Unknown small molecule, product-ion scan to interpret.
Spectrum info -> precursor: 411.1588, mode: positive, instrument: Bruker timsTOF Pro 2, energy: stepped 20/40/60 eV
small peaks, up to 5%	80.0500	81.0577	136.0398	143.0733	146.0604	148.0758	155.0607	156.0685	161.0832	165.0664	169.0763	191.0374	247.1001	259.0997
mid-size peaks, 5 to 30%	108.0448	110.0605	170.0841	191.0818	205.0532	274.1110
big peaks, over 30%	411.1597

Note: [M+H]+ assumed; M = 411.1588 - 1.0073 = 410.1515 Da.
Formula: C22H23ClN4O2, +1.4 ppm, RDBE 13 (one of 166 candidates at 10 ppm).
Explained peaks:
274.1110 C15H17ClN3+, loss of C7H7NO2
205.0532 C11H10ClN2+, loss of C11H14N2O2
191.0818 C10H11N2O2+, loss of C12H13ClN2
170.0841 C11H10N2+, loss of C11H14ClN2O2
136.0398 C7H6NO2+, loss of C15H18ClN3
110.0605 C6H8NO+, loss of C16H16ClN3O
108.0448 C6H6NO+, loss of C16H18ClN3O
Final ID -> Cn1c(C(=O)N2Cc3cnn(-c4ccccc4Cl)c3CC(C)(C)C2)cccc1=O | C22H23ClN4O2
